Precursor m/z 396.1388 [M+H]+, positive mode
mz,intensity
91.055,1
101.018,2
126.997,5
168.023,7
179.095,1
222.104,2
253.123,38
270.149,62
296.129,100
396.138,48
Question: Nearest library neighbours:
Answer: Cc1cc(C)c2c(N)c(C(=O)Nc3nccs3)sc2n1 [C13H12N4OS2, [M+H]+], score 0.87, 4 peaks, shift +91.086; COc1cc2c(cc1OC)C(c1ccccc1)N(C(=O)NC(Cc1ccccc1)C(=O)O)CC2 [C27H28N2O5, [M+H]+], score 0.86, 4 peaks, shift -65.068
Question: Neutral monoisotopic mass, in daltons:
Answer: 395.1304
Question: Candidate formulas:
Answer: C15H26ClF4NO2S (+1.6 ppm), C21H21N3O3S (+2.9 ppm), C10H22Cl2F3N9 (-3.1 ppm), C17H21N3O8 (-3.4 ppm), C18H17N7O4 (-6.8 ppm); 136 CHNOPSFCl formulas within 10 ppm
Question: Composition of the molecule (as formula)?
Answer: C21H21N3O3S
Question: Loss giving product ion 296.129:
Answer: C3H4N2S
Question: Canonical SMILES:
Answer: COc1cc2c(cc1OC)C(c1ccccc1)N(C(=O)Nc1nccs1)CC2
Question: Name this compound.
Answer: 6,7-dimethoxy-1-phenyl-N-(1,3-thiazol-2-yl)-1,2,3,4-tetrahydroisoquinoline-2-carboxamide
Question: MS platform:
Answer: Bruker timsTOF Pro 2
Question: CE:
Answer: 20 eV
Question: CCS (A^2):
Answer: 194.6
